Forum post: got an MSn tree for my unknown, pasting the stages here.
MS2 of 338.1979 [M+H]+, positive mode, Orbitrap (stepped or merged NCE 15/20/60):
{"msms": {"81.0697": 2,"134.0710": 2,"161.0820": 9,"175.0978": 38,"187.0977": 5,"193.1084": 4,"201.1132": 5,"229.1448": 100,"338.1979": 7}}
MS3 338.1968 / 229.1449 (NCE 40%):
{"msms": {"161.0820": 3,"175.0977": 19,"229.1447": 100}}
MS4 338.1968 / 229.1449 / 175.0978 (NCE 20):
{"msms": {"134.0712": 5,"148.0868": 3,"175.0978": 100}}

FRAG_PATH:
C19H24N5O+, minus C6H7NO gives C13H17N4+, minus C4H6 gives C9H11N4+
Question: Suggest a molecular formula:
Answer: C19H23N5O
Question: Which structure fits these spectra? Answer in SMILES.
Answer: Cc1cccc(OCC2CCCN(c3nc4cccnc4n3C)C2)n1
